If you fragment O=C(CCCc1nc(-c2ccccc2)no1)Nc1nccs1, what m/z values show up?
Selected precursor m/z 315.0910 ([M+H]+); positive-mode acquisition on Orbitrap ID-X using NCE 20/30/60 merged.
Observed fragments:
strong (>30%): 55.0176 101.0166 119.0602 173.0710 187.0865 215.0817
medium (5-30%): 126.9958 132.0680 145.0394 155.0272 161.0708 169.0429 197.0378 315.0914
weak (<5%): 133.0759 156.0441
